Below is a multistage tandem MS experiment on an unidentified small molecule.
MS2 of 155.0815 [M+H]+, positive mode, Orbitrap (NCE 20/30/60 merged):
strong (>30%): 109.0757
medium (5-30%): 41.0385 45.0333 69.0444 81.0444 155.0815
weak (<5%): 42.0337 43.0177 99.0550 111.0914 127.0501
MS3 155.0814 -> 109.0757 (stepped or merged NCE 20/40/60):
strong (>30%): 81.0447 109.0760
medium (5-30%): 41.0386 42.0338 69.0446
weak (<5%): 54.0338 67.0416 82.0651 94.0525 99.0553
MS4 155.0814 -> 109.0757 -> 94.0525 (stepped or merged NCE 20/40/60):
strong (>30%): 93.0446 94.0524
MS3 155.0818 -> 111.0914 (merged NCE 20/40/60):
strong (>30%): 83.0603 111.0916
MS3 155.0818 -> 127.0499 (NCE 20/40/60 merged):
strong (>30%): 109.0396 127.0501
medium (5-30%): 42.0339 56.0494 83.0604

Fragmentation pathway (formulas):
C7H11N2O2+ -(CH2O2)-> C6H9N2+ -(CH3)-> C5H6N2+
C7H11N2O2+ -(CO2)-> C6H11N2+
C7H11N2O2+ -(C2H4)-> C5H7N2O2+
Q: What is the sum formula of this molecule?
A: C7H10N2O2
Q: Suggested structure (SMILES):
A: O=C(O)C(CC)n1cccn1
Q: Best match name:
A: 2-(1H-pyrazol-1-yl)butanoic acid
